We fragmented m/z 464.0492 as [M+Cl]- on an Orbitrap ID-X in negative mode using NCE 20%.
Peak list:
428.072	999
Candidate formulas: C18H18F3N3O2S2 (+1.3 ppm), C23H21ClFNS2 (+2.3 ppm), C15H23Cl2FN3O4P (+2.5 ppm), C11H21FN7O4PS2 (-4.7 ppm), C26H11F4NO (+4.9 ppm); 129 CHNOPSFCl formulas within 5 ppm. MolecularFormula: C18H18F3N3O2S2. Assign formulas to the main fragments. 428.072 C18H17F3N3O2S2-. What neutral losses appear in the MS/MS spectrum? ClH (hydrogen chloride) to 428.072. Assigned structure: s1ccc(-c2c(C)nn(CCNS(=O)(=O)c3cccc(C(F)(F)F)c3)c2C)c1.
